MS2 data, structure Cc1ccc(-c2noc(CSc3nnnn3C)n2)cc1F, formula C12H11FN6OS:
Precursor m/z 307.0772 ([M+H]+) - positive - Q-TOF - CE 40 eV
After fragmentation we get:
strong (>30%): 149.0516 [C8H6FN2+]
medium (5-30%): 97.0454 [C6H6F+] 101.0173 109.0454 [C7H6F+] 122.0405 136.0562 151.0671 [C8H8FN2+] 163.0670 [C9H8FN2+] 168.0281
weak (<5%): 77.0392 83.0248 [C3H3N2O+] 83.0300 95.0299 [C6H4F+] 102.0338 124.0554 135.0486 195.0391 [C9H8FN2S+]
